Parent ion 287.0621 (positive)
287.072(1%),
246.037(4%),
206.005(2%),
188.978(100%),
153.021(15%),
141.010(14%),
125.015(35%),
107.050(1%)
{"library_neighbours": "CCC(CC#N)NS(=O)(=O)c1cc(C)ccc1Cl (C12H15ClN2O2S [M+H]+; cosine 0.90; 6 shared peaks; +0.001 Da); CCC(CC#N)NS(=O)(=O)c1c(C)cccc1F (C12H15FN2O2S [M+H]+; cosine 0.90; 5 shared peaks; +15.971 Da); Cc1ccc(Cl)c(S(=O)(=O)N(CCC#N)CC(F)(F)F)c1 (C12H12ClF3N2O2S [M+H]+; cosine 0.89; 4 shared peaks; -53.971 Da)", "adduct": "[M+H]+", "neutral_mass": "286.0543", "formula": "C12H15ClN2O2S", "fragments": "246.037 C10H13ClNO2S+, 188.978 C7H6ClO2S+, 125.015 C7H6Cl+", "diagnostic_ions": "125.015 = chlorobenzyl", "smiles": "CCC(CC#N)NS(=O)(=O)c1ccc(C)cc1Cl", "instrument": "Bruker timsTOF Pro 2", "collision_energy": "20 eV", "ccs": "158.2"}
